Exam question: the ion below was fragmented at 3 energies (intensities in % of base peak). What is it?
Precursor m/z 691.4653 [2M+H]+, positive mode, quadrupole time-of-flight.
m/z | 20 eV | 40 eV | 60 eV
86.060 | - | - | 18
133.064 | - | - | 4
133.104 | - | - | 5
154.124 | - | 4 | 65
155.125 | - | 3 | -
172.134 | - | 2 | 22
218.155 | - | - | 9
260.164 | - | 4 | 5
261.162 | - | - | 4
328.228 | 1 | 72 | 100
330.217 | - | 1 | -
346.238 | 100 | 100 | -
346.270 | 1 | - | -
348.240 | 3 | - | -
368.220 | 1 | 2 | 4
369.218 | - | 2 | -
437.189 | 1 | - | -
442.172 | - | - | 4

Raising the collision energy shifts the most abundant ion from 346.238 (C21H32NO3+) to 328.228 (C21H30NO2+).
Formula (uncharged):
C21H31NO3
Enter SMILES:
CC(C)c1ccc(CCC(=O)N2CCOCC2C2CCCC2O)cc1
